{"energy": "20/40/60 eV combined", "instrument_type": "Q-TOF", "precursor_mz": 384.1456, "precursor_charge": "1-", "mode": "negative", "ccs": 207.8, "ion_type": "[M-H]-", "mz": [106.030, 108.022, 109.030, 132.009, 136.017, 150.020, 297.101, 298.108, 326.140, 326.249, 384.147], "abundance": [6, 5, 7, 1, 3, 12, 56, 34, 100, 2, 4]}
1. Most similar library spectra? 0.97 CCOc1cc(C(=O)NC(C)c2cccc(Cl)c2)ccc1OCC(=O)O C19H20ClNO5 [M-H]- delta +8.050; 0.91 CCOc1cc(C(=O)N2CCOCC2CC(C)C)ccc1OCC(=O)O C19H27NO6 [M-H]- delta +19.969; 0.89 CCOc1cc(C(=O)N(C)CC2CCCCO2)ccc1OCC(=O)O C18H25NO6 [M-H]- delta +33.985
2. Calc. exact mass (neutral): 385.1525
3. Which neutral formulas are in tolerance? C21H23NO6 (+0.9 ppm), C13H24F5NO6 (+1.3 ppm), C11H22ClF2N9O2 (-6.3 ppm), C16H21F2N5O4 (-8.5 ppm); 87 CHNOPSFCl formulas within 10 ppm
4. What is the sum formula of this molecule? C21H23NO6
5. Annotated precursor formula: C21H22NO6-
6. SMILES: CCOc1cc(C(=O)NC2CCCOc3ccccc32)ccc1OCC(=O)O
